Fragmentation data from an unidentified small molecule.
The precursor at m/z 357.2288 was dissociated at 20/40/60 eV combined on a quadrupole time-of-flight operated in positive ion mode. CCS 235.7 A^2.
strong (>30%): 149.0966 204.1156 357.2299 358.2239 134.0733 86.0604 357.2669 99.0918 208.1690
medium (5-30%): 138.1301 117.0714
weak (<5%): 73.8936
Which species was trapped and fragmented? [M+H]+
Predicted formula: C20H28N4O2
Propose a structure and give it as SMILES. CCc1cc(OC)ccc1CNCC1CC(=O)N(C)C1c1nccn1C
